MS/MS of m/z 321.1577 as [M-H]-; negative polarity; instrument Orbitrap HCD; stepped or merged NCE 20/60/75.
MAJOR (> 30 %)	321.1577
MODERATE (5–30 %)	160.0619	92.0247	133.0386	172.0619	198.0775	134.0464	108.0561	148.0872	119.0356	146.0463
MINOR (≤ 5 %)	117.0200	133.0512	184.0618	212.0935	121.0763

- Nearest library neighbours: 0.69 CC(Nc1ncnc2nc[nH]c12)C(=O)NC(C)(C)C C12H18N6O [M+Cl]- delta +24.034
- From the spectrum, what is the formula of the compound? C16H18N8
- Identify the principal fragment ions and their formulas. 198.0775 C10H8N5-; 172.0619 C8H6N5-; 160.0619 C7H6N5-; 133.0386 C5H3N5-; 92.0247 C4H2N3-
- How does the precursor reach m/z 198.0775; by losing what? C6H9N3
- Write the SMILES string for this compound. Cc1cc(N2CC3CN(c4ncnc5nc[nH]c45)CC3C2)ncn1
